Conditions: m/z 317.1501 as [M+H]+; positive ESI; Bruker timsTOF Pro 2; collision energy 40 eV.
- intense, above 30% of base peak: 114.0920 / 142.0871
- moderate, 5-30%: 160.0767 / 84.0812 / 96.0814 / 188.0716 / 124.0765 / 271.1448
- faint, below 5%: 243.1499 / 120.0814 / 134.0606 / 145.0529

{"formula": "C17H20N2O4", "groups": "carboxylic acid; methoxy; tertiary amine; benzene ring; pyrrolidine", "smiles": "COc1ccc(-c2cc(CN3CCCC3(C)C(=O)O)on2)cc1"}
